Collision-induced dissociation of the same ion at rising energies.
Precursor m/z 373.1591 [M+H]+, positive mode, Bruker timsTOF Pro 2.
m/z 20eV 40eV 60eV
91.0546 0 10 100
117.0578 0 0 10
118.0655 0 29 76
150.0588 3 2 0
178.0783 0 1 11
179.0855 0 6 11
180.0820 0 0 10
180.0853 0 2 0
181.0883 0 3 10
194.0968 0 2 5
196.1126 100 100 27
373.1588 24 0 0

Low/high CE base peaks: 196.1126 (C14H14N+) / 91.0546 (C7H7+).
1. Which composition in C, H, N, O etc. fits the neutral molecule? C20H24N2O3S
2. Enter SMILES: CN(C(=O)CNc1ccccc1Cc1ccccc1)C1CCS(=O)(=O)C1
